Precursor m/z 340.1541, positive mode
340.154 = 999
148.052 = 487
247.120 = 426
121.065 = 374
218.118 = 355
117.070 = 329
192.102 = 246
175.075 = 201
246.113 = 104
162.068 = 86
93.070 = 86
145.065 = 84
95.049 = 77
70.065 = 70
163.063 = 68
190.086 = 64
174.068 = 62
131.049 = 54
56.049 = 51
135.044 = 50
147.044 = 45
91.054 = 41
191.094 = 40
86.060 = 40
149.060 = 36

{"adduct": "[M+H]+", "neutral_mass": "339.1471", "formula": "C20H21NO4", "smiles": "CC(Oc1ccccc1)C(=O)N1CCC(c2ccc3c(c2)OCO3)C1", "instrument": "Orbitrap ID-X", "collision_energy": "NCE 20/30/60 merged"}
